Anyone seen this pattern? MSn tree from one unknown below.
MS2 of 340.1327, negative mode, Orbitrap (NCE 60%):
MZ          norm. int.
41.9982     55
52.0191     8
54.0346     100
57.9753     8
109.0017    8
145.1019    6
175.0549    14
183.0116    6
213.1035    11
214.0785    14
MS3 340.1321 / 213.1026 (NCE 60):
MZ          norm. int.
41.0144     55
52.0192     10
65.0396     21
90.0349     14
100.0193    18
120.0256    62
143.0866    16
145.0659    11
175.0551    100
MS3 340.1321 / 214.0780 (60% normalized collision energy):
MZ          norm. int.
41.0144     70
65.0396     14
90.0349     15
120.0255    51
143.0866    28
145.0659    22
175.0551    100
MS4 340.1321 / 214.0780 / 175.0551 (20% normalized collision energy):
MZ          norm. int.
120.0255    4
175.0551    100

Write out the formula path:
C16H15FN7O-, minus C4H6N4O gives C12H9FN3-, minus C3H3 gives C9H6FN3-
ADDUCT: [M-H]-
FORMULA: C16H16FN7O
SMILES: Cn1nncc1C(=O)NC1CCc2nnc(-c3ccc(F)cc3)n2C1
